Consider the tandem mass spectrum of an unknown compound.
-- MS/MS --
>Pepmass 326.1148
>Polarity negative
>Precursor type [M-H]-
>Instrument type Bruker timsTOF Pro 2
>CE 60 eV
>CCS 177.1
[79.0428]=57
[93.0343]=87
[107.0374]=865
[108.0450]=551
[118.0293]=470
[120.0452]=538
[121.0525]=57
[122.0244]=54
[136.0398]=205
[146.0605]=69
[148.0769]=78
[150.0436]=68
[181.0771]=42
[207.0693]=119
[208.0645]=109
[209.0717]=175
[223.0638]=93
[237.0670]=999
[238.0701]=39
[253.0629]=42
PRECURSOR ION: C17H16N3O4-
FRAGMENTS: 237.0670 C14H9N2O2-; 223.0638 C14H9NO2-; 209.0717 C13H9N2O-; 136.0398 C7H6NO2-; 120.0452 C7H6NO-; 118.0293 C7H4NO-; 108.0450 C6H6NO-; 107.0374 C6H5NO-
FORMULA: C17H17N3O4
GROUPS: amide; nitro; benzene ring; pyridine
SMILES: Cc1cc(=O)c(C(=O)N(Cc2ccc([N+](=O)[O-])cc2)C2CC2)c[nH]1
